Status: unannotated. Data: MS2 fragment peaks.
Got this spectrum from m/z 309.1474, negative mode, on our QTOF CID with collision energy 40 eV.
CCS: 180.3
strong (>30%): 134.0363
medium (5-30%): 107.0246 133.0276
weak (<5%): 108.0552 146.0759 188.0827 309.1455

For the [M-H]- case the neutral comes to 309.1474 + 1.0073 = 310.1547 Da.
Formula: C16H18N6O, +1.5 ppm, RDBE 11 (one of 31 candidates at 10 ppm).
Annotated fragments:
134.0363 C6H4N3O-, loss of C10H13N3
108.0552 C5H6N3-, loss of C11H11N3O
Formula C16H18N6O - structure c12ncccc1[nH]c(=O)n2C1CCN(c2cc(C)ncn2)CC1.
